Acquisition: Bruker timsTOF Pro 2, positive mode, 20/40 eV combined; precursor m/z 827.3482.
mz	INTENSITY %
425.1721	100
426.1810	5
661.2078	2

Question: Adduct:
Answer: [2M+Na]+
Question: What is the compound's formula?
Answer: C21H26N2O6
